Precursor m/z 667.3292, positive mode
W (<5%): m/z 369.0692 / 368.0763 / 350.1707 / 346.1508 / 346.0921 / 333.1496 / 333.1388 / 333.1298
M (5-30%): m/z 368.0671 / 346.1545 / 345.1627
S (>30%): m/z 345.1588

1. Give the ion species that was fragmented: [2M+Na]+
2. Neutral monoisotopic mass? 322.1693
3. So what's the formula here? C17H23FN2O3
4. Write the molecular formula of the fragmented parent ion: C34H46F2N4NaO6+
5. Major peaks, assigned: 345.1588 C17H23FN2NaO3+
6. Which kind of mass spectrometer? Bruker timsTOF Pro 2
7. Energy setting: 20 eV
8. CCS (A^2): 253.5
